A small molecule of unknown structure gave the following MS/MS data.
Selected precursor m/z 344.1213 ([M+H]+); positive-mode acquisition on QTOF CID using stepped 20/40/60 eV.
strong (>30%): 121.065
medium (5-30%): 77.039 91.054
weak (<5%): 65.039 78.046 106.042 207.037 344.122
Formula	C18H15F2N3O2
Smiles	COc1cccc(CNC(=O)c2ccn(-c3c(F)cccc3F)n2)c1
